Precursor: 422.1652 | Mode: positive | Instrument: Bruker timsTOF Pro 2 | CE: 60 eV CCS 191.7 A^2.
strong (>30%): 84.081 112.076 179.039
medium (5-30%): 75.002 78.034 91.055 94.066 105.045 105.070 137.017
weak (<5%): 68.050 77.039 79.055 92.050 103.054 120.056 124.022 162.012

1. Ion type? [M+H]+
2. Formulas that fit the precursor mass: C22H23N5O2S (+1.6 ppm), C16H31ClF2NO5P (-4.1 ppm), C17H23F4N5OS (+4.7 ppm), C21H27NO6S (+4.8 ppm), C14H28ClF3N5O2P (-10.0 ppm); 159 CHNOPSFCl formulas within 10 ppm
3. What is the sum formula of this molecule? C22H23N5O2S
4. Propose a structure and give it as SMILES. O=C(Nc1nnc(-c2ccccn2)s1)C1CCN(C(=O)CCc2ccccc2)CC1
